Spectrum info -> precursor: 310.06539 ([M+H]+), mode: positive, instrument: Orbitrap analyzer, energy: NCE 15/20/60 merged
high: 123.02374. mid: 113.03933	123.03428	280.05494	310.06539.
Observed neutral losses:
CH2O (formaldehyde) to 280.05494
Empirical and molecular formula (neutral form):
C13H12FN3O3S
Calc. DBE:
9
Structure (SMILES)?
c1(C(=O)OCn2c(SC)nnc(C)c2=O)cccc(F)c1
